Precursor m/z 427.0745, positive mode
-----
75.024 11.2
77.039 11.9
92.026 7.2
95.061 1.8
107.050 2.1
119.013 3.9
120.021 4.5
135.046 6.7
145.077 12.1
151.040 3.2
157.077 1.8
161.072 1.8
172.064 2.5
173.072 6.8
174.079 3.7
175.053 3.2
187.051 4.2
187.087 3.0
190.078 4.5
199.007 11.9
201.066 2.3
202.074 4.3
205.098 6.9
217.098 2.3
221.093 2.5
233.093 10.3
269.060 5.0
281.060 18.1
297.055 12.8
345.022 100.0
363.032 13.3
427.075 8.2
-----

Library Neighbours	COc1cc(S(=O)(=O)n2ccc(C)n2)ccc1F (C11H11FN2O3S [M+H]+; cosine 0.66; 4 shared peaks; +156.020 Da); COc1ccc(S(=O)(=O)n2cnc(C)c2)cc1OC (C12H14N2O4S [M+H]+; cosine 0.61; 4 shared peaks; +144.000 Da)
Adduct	[M+H]+
Neutral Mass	426.0668
Formula	C16H18N4O6S2
Fragments	345.022 C12H13N2O6S2+, 281.060 C12H13N2O4S+, 269.060 C11H13N2O4S+, 199.007 C8H7O4S+, 77.039 C6H5+
Smiles	COc1cc(OC)c(S(=O)(=O)n2ccc(C)n2)cc1S(=O)(=O)n1ccc(C)n1
Name	1-{2,4-dimethoxy-5-[(3-methyl-1H-pyrazol-1-yl)sulfonyl]benzenesulfonyl}-3-methyl-1H-pyrazole
Instrument	Bruker timsTOF Pro 2
Collision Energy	stepped 20/40/60 eV
Ccs	190.5
